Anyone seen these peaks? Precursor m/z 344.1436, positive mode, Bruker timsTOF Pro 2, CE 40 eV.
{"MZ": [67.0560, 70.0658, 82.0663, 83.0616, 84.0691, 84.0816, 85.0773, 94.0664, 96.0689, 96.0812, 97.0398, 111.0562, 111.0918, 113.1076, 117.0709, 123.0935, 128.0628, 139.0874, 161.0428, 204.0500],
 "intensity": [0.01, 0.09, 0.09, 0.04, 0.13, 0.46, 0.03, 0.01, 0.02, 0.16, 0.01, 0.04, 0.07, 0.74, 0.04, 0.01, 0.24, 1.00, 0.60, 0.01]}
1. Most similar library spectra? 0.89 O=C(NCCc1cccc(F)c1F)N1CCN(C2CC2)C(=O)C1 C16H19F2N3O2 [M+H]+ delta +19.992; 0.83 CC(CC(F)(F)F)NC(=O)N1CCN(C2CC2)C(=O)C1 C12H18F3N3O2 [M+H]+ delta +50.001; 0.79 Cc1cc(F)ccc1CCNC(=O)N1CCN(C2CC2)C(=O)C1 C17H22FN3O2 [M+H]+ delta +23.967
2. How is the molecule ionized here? [M+H]+
3. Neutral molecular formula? C18H21N3O2S
4. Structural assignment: O=C(NCCc1csc2ccccc12)N1CCN(C2CC2)C(=O)C1
